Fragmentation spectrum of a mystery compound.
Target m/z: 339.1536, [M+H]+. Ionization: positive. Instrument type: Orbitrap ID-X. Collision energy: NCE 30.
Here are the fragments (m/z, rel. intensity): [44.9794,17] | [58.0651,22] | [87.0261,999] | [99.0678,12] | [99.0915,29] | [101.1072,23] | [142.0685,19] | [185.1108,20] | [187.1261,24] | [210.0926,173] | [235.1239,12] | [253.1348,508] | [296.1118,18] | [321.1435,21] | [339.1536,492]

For [M+H]+ the neutral molecule weighs 339.1536 - 1.0073 = 338.1463.
Elemental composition C17H23FN2O2S (-0.3 ppm, RDBE 7), picked from 23 formulas within 5 ppm.
Fragment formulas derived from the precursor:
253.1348 C13H18FN2O2+, loss of C4H6S
210.0926 C11H13FNO2+, loss of C6H11NS
87.0261 C4H7S+, loss of C13H17FN2O2
Bond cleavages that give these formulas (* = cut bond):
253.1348 *N1CCCN(C(=O)COc2ccccc2F)CC1
87.0261 *C1CCSC1
Hence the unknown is c1cccc(OCC(=O)N2CCCN(C3CCSC3)CC2)c1F, corresponding to C17H23FN2O2S.
